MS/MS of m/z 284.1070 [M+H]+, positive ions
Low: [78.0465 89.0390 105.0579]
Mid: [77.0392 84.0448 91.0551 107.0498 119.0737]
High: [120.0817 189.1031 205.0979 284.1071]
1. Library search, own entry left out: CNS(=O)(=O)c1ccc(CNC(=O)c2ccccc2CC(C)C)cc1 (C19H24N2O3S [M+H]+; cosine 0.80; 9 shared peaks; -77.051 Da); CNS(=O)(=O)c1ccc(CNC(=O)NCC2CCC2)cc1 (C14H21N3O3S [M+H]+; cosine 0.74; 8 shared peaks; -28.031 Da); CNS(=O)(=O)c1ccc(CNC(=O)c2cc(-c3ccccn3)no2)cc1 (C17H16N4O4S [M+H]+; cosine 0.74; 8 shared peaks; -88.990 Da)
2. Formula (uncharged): C12H17N3O3S
3. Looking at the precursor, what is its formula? C12H18N3O3S+
4. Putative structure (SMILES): S(=O)(=O)(NC)c1ccc(CNC(=O)N2CCC2)cc1
5. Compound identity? N-{[4-(methylsulfamoyl)phenyl]methyl}azetidine-1-carboxamide
6. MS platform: Bruker timsTOF Pro 2
7. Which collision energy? 20/40/60 eV combined
8. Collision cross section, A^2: 170.2
